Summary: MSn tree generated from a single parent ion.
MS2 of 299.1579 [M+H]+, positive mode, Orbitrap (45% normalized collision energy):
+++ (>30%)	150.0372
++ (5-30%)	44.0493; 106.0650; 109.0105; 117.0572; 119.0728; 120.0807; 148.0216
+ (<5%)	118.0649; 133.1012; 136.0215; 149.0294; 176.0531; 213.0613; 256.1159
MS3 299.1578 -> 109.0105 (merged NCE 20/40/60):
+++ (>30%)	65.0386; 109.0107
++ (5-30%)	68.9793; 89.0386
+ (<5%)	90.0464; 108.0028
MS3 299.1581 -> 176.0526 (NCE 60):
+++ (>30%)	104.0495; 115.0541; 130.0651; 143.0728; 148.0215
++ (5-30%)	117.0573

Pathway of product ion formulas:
C18H23N2S+ -(C12H18N2)-> C6H5S+
C18H23N2S+ -(C8H13N)-> C10H10NS+
formula	C18H22N2S
name	Vortioxetine
smiles	c1(Sc2ccc(C)cc2C)ccccc1N1CCNCC1
